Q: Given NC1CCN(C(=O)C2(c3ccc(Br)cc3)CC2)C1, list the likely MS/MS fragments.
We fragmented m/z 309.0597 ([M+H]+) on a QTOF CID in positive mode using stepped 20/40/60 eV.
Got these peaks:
DOMINANT (30-100%): 116.063; 115.055; 309.060
INTERMEDIATE (5-30%): 194.981; 222.976
MINOR (0-5%): 281.066
